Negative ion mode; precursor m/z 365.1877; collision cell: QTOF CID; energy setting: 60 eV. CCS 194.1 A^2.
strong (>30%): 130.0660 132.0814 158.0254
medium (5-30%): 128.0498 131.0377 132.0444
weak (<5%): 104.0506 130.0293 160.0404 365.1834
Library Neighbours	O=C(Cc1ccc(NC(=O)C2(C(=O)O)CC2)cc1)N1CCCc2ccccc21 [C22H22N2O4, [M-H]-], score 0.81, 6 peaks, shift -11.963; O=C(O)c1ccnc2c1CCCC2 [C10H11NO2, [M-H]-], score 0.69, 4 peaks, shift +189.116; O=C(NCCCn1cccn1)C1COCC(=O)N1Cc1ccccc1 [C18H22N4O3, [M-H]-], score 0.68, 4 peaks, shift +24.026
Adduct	[M-H]-
Neutral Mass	366.1943
Formula	C22H26N2O3
Fragments	158.0254 C9H4NO2-; 132.0814 C9H10N-; 132.0444 C8H6NO-; 130.0660 C9H8N-; 128.0498 C9H6N-
Groups	amide; methoxy; benzene ring
Smiles	COC(C)CC(=O)Nc1ccc(CC(=O)N2CCCc3ccccc32)cc1
